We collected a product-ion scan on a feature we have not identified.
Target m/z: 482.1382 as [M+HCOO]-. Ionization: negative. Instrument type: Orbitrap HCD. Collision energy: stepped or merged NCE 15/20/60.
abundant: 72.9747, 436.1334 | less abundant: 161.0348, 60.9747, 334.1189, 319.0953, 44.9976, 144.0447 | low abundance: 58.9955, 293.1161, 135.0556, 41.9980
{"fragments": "436.1334 C23H22N3O4S-, 334.1189 C19H16N3O3-, 161.0348 C8H5N2O2-, 72.9747 C2HOS-, 58.9955 C2H3S-", "formula": "C23H23N3O4S", "class": "Benzenoids > Benzene and substituted derivatives", "smiles": "COc1ccc2[nH]cc(CCNC(=O)c3ccc(NC(=O)C4=CSCCO4)cc3)c2c1", "name": "N-(4-{[2-(5-METHOXY-1H-INDOL-3-YL)ETHYL]CARBAMOYL}PHENYL)-5,6-DIHYDRO-1,4-OXATHIINE-2-CARBOXAMIDE"}
